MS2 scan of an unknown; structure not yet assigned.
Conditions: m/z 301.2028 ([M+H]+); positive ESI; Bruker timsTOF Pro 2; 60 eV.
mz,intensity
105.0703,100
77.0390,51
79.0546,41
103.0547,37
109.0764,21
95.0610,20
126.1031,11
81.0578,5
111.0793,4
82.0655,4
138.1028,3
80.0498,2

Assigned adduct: [M+H]+. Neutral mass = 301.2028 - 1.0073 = 300.1955 Da.
Formula: C17H24N4O, +1.7 ppm, RDBE 8 (one of 11 candidates at 10 ppm).
So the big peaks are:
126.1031 C6H12N3+, loss of C11H13NO
109.0764 C6H9N2+, loss of C11H16N2O
105.0703 C8H9+, loss of C9H16N4O
103.0547 C8H7+, loss of C9H18N4O
95.0610 C5H7N2+, loss of C12H18N2O
82.0655 C5H8N+, loss of C12H17N3O
81.0578 C5H7N+, loss of C12H18N3O
79.0546 C6H7+, loss of C11H18N4O
77.0390 C6H5+, loss of C11H20N4O; phenyl
Compound: 2-[methyl(1-phenylethyl)amino]-N-(1,3,5-trimethyl-1H-pyrazol-4-yl)acetamide. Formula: C17H24N4O. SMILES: Cc1nn(C)c(C)c1NC(=O)CN(C)C(C)c1ccccc1.
